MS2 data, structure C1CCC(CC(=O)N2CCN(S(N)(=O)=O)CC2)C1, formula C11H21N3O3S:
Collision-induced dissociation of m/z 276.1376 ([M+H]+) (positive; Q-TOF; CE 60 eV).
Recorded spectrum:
MZ:87.092, intensity:100, annotation:C4H11N2+
MZ:83.086, intensity:23, annotation:C6H11+
MZ:85.076, intensity:11, annotation:C4H9N2+
MZ:83.061, intensity:6, annotation:C4H7N2+
